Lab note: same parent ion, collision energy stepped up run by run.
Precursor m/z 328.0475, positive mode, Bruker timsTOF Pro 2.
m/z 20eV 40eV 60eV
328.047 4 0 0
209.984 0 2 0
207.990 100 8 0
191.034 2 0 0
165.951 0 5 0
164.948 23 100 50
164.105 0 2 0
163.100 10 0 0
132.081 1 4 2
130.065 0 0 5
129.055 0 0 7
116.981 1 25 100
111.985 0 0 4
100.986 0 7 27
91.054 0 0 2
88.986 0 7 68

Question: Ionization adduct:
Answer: [M+H]+
Question: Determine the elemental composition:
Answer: C14H14FNO3S2
Question: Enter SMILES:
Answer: c1cccc(C2COCCN2S(=O)(=O)c2sccc2F)c1
